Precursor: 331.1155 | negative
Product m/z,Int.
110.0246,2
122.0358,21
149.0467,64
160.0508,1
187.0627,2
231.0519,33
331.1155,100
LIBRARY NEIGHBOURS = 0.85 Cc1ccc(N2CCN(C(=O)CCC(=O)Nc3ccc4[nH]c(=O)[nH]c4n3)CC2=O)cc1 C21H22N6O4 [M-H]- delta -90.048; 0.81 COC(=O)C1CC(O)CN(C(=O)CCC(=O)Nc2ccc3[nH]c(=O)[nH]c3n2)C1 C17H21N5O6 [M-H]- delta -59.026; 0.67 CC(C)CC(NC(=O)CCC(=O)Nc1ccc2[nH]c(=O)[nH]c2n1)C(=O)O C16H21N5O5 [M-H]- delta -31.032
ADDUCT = [M-H]-
FORMULA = C14H16N6O4
SMILES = NC(=O)C1CN(C(=O)CCC(=O)Nc2ccc3[nH]c(=O)[nH]c3n2)C1
INSTRUMENT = Bruker timsTOF Pro 2
COLLISION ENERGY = 20/40/60 eV combined
CCS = 172.6
